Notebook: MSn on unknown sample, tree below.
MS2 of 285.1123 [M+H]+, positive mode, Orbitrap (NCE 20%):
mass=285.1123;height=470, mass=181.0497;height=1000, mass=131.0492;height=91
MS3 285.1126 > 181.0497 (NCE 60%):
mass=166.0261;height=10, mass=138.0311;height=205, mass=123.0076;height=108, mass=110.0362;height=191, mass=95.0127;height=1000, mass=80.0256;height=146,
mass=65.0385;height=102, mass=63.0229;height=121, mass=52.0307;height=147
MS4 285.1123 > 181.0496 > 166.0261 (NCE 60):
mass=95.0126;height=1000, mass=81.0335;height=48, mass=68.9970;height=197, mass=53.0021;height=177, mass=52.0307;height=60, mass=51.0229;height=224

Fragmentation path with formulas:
C17H17O4+ -(C8H8)-> C9H9O4+ -(CH3)-> C8H6O4+
formula	C17H16O4
np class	Shikimates and Phenylpropanoids; Flavonoids
smiles	COc1cc(O)c(C(=O)C=Cc2ccccc2)c(OC)c1
name	Flavokawain b
reported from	Piper methysticum, Piper majusculum, Persicaria ferruginea and others
